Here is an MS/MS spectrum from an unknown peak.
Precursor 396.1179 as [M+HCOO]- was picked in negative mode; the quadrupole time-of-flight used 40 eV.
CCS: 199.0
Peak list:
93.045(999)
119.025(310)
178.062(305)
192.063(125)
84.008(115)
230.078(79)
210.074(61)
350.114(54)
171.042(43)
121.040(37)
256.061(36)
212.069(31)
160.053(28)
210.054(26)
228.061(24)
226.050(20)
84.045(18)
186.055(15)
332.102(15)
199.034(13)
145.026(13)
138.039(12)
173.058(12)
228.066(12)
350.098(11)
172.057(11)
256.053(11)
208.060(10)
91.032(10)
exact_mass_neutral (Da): 351.1195. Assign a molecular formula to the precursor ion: C18H17F3N3O4-. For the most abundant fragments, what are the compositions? 178.062 C8H8N3O2-, 119.025 C6H3N2O-, 93.045 C5H5N2-. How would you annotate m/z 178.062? C8H8N3O2-. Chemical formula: C17H16F3N3O2. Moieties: amide; alcohol; benzene ring; pyrrolidine; pyrimidine; trifluoromethyl. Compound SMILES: O=C(Cc1cncnc1)N1CC(O)CC1c1cccc(C(F)(F)F)c1.
